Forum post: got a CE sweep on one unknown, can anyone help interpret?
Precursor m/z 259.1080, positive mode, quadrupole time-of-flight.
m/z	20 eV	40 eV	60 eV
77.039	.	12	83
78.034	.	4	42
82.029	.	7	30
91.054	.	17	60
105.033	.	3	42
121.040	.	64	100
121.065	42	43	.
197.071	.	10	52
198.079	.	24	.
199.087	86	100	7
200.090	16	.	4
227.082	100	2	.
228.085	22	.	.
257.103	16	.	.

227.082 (C13H11N2O2+) dominates at low energy and 121.040 (C6H5N2O+) at high energy.
By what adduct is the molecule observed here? [M+H]+. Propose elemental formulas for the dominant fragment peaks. 227.082 C13H11N2O2+; 199.087 C12H11N2O+; 198.079 C12H10N2O+; 197.071 C12H9N2O+; 121.065 C8H9O+; 121.040 C6H5N2O+; 105.033 C7H5O+; 91.054 C7H7+. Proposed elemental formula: C14H14N2O3. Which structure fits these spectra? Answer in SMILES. COC(C(=O)Nc1cnccc1O)c1ccccc1.
